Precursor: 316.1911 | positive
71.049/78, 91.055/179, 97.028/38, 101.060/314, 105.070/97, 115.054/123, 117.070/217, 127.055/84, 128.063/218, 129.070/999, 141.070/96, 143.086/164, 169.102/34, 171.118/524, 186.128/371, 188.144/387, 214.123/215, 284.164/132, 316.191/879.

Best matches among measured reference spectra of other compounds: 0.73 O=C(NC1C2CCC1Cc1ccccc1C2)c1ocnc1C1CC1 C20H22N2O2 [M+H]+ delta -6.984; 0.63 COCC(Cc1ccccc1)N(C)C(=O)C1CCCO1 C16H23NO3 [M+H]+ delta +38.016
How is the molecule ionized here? [M+H]+
Q: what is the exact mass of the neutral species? 315.1834
Candidate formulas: C10H27FN5O3P (+0.9 ppm), C19H25NO3 (+1.2 ppm), C13H26N5O2P (+4.5 ppm), C12H22FN7O2 (+6.1 ppm), C17H22FN5 (-6.7 ppm); 18 CHNOPSFCl formulas within 10 ppm
Formula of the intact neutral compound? C19H25NO3
MS2 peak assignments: 214.123 C14H16NO+, 188.144 C13H18N+, 186.128 C13H16N+, 171.118 C13H15+, 129.070 C10H9+, 128.063 C10H8+, 117.070 C9H9+, 101.060 C5H9O2+
RDBE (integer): 8
Structure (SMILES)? COC1(C(=O)N2Cc3ccccc3C3(CCCC3)C2)CCOC1
Instrument: Bruker timsTOF Pro 2
Collision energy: 20/40/60 eV combined
CCS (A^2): 170.3
